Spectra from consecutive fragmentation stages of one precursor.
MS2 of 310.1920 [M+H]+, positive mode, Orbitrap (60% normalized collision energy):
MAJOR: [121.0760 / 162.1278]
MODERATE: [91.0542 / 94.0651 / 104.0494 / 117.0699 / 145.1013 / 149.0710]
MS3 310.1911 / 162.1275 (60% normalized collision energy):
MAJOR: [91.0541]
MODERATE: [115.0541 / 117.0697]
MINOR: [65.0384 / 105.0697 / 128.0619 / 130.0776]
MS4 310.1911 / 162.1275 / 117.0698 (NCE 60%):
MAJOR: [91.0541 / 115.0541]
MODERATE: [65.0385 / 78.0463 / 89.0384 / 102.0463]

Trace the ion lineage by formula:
C19H24N3O+, minus C8H8N2O gives C11H16N+, minus C2H7N gives C9H9+
Formula: C19H23N3O
Smiles: O=C(C1CCc2nc[nH]c2C1)N1CCC(Cc2ccccc2)C1
